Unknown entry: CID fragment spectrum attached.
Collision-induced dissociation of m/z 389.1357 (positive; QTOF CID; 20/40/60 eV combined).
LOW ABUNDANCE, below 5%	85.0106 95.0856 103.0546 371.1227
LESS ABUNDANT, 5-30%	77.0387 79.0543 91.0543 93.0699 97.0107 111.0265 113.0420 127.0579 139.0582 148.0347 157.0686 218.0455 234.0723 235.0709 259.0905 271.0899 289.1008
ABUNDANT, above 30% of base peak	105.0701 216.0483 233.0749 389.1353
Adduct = [M+H]+
Fragments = 233.0749 C12H13N2OS+; 216.0483 C12H10NOS+; 157.0686 C8H13OS+; 105.0701 C8H9+; 93.0699 C7H9+
Formula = C20H24N2O2S2
Smiles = c1(Cc2nc(C(=O)NC3CCOC4(CCSC4)C3)cs2)ccc(C)cc1
